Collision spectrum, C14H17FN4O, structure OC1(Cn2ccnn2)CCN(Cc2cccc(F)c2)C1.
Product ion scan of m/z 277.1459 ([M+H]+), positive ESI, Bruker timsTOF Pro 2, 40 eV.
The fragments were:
82.0657 30 C5H8N+
83.0294 56
109.0456 999 C7H6F+
123.0604 21 C8H8F+
124.0561 22 C7H7FN+
190.1024 26 C12H13FN+
192.1183 48 C12H15FN+
CCS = 159.3
